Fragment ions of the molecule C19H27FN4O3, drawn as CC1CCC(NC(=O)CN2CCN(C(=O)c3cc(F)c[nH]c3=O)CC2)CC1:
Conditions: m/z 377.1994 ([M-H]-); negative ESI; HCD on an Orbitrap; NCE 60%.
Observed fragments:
**S (over 30%)** 112.0195
**M (5 to 30%)** 238.0983, 181.0407
**W (up to 5%)** 64.0185, 168.0328, 41.9979 [CNO-], 224.0826, 155.0251, 74.0240, 236.0825, 143.0816, 169.1335, 210.0671, 82.0290, 140.0144
